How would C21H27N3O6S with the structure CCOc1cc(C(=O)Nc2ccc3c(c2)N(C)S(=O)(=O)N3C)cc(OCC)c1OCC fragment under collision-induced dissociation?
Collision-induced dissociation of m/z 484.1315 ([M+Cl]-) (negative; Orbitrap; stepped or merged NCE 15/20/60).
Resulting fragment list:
x: [297.074, 326.113, 384.193, 448.157, 484.134]
h: [0.17, 0.58, 1.00, 0.40, 0.13]
assignment: [null, null, "C21H26N3O4-", "C21H26N3O6S-", null]
